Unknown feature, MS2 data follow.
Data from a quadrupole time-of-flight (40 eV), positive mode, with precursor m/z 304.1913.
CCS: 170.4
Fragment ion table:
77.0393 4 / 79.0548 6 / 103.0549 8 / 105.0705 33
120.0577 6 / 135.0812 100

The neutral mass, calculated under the [M+H]+ assumption, is 304.1913 - 1.0073 = 303.1840 Da.
Within 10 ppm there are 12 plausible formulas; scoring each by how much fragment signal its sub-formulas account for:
C11H25N7OS -0.3 ppm, 95%
C18H25NO3 +1.9 ppm, 100%
C12H26N5O2P +5.3 ppm, 95%
C11H22FN7O2 +7.0 ppm, 95%
Formula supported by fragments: C18H25NO3, +1.9 ppm, RDBE 7.
Assigned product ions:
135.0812 C9H11O+, loss of C9H15NO2
120.0577 C8H8O+, loss of C10H18NO2
105.0705 C8H9+, loss of C10H17NO3
103.0549 C8H7+, loss of C10H19NO3
79.0548 C6H7+, loss of C12H19NO3
77.0393 C6H5+, loss of C12H21NO3; phenyl
Rough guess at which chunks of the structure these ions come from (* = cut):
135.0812 *CCc1ccc(OC)cc1
120.0577 *Cc1ccc(OC)cc1
105.0705 *CCc1ccc(*)cc1
103.0549 *CCc1ccc(*)cc1
The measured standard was 1-[2-(4-methoxyphenyl)ethyl]-octahydro-1H-indole-2-carboxylic acid (C18H25NO3), SMILES COc1ccc(CCN2C(C(=O)O)CC3CCCCC32)cc1.
